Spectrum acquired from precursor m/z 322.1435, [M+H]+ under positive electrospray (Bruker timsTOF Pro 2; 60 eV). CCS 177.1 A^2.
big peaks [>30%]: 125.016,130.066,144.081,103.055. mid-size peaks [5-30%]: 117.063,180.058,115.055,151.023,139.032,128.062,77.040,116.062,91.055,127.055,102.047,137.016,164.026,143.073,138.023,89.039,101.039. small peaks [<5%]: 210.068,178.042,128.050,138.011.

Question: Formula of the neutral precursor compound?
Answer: C15H20ClN5O
Question: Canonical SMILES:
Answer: CCCn1nnnc1CN1CCOC(c2ccccc2Cl)C1
Question: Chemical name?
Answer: 2-(2-chlorophenyl)-4-[(1-propyl-1H-1,2,3,4-tetrazol-5-yl)methyl]morpholine
